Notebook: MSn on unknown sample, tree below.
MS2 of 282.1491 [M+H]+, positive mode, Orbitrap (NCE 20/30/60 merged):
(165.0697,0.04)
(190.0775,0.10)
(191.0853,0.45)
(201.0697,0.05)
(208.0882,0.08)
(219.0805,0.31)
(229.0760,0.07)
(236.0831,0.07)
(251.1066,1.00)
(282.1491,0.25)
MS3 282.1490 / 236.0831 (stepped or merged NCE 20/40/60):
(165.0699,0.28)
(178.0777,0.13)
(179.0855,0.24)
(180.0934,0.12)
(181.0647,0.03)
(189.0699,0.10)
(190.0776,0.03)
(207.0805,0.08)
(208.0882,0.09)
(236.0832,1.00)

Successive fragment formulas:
C18H20NO2+, minus C2H8N gives C16H12O2+
{"formula": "C18H19NO2", "smiles": "c12ccccc1CC1c3c(cc(OC)c(O)c3-2)CCN1C", "name": "(-)-Lirinidine"}
